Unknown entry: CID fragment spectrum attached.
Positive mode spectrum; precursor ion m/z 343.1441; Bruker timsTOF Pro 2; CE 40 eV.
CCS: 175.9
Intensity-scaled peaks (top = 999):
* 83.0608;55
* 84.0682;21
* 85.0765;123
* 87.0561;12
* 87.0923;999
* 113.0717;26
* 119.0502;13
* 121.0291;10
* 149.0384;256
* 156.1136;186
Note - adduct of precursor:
[M+H]+
Enter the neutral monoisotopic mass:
342.1362
Can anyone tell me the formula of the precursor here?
C14H23N4O4S+
Dominant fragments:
156.1136 C7H14N3O+; 87.0923 C4H11N2+; 85.0765 C4H9N2+
The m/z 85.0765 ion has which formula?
C4H9N2+
Anyone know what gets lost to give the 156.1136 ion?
C7H9NO3S
Give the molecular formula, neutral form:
C14H22N4O4S
Ring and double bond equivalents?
6
Which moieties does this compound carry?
sulfonamide, urea, benzene ring, piperazine
Report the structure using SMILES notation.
CNS(=O)(=O)N1CCN(C(=O)NCCOc2ccccc2)CC1
